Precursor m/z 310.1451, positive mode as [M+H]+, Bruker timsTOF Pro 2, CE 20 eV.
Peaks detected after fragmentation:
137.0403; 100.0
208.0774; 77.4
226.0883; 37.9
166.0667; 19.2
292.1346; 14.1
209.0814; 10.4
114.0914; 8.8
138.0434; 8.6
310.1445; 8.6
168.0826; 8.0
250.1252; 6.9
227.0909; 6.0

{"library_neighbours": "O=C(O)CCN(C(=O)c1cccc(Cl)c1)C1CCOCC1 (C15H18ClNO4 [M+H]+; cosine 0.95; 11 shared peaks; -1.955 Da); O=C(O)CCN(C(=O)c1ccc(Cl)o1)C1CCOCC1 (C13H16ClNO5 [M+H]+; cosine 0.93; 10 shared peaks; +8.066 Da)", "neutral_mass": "309.1376", "formula": "C16H20FNO4", "neutral_losses": "H2O (water) to 292.1346, C2H4O2 (acetic acid) to 250.1252", "smiles": "Cc1ccc(F)c(C(=O)N(CCC(=O)O)C2CCOCC2)c1"}
